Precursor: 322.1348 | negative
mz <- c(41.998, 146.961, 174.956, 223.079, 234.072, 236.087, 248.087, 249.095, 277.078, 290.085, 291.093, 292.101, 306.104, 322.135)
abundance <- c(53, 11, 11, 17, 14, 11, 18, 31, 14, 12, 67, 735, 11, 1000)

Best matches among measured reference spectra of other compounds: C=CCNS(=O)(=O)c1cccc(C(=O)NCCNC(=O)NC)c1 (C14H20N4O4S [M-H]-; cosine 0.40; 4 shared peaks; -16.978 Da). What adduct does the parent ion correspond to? [M-H]-. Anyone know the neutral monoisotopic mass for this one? 323.1434. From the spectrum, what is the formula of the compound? C19H18FN3O. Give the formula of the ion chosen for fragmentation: C19H17FN3O-. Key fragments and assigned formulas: 292.101 C18H13FN2O-; 291.093 C18H12FN2O-; 249.095 C17H12FN-; 41.998 CNO-. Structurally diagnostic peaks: 41.998 = cyanate. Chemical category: Organoheterocyclic compounds > Indoles and derivatives > Indoles. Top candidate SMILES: CNCc1ccc(-c2[nH]c3cc(F)cc4c3c2CCNC4=O)cc1. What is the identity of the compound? Rucaparib. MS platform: Orbitrap ID-X. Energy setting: NCE 20/45/60 merged.
